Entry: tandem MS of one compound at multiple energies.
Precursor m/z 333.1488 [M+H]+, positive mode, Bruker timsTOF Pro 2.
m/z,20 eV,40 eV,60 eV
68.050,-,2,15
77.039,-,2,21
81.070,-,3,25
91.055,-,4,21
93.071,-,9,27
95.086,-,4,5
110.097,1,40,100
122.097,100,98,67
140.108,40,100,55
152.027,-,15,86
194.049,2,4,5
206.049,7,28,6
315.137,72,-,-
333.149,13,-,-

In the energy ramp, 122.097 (C8H12N+) starts as the base peak and 110.097 (C7H12N+) ends as it.
Formula	C17H21ClN4O
Smiles	Cn1c(CN2CCC(O)(C3CC3)C2)nnc1-c1ccc(Cl)cc1
Name	1-{[5-(4-chlorophenyl)-4-methyl-4H-1,2,4-triazol-3-yl]methyl}-3-cyclopropylpyrrolidin-3-ol
